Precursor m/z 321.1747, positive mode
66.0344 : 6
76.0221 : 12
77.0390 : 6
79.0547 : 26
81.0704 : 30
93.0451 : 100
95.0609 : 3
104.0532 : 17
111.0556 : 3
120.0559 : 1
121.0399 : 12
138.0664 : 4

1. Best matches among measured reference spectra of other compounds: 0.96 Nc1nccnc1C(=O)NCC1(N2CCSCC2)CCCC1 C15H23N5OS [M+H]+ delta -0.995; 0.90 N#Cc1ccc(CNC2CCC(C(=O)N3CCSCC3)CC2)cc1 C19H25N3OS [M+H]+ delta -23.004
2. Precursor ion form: [M+H]+
3. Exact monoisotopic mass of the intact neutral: 320.1671
4. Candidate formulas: C16H24N4OS (+1.1 ppm), C15H29ClN2OS (-4.6 ppm), C18H25ClN2O (+5.9 ppm), C16H29FOS2 (+9.5 ppm); 27 CHNOPSFCl formulas within 10 ppm
5. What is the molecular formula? C16H24N4OS
6. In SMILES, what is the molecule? Cc1cnc(C(=O)NCC2(N3CCSCC3)CCCC2)cn1
7. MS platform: Bruker timsTOF Pro 2
8. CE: 60 eV
9. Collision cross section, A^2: 176.9
